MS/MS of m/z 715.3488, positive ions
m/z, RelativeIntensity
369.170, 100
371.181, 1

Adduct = [2M+Na]+
Formula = C21H22N4O
Precursor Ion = C42H44N8NaO2+
Fragments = 369.170 C21H22N4NaO+
Instrument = Bruker timsTOF Pro 2
Collision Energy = 20/40/60 eV combined
Ccs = 268.9
